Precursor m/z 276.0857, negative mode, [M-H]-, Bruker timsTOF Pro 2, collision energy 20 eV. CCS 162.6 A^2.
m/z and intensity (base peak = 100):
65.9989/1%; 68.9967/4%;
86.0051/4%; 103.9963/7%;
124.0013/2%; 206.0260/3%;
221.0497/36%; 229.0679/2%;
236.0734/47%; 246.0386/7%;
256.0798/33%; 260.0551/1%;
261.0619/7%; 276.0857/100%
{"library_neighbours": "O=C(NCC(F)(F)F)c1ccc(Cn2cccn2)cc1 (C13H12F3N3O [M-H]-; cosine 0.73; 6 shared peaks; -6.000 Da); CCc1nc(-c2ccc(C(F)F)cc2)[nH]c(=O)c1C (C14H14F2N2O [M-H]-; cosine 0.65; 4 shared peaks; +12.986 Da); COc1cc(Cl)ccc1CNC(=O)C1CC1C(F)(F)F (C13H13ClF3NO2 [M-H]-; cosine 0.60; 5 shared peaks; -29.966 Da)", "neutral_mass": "277.0926", "formula": "C12H14F3NO3", "precursor_ion": "C12H13F3NO3-", "neutral_losses": "CH3 (a methyl radical) to 261.0619, FH (hydrogen fluoride) to 256.0798", "smiles": "COc1cc(C(=O)NCC(F)(F)F)cc(OC)c1C"}
